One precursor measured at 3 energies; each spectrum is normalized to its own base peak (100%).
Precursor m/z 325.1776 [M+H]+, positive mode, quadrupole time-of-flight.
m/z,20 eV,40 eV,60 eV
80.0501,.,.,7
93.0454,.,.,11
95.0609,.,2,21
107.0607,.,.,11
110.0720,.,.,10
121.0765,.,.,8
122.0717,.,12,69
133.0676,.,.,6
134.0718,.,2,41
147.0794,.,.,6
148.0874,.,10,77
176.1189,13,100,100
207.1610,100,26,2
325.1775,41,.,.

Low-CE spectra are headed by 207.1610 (C11H19N4+); high-CE spectra are headed by 176.1189 (C10H14N3+).
- Which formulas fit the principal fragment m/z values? 207.1610 C11H19N4+, 176.1189 C10H14N3+, 148.0874 C8H10N3+, 134.0718 C7H8N3+, 122.0717 C6H8N3+, 110.0720 C5H8N3+, 107.0607 C6H7N2+, 95.0609 C5H7N2+
- Which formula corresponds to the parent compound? C17H20N6O
- Predicted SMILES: Cc1ccc(N2CCCC(N(C)C(=O)c3cc(C#N)c[nH]3)C2)nn1
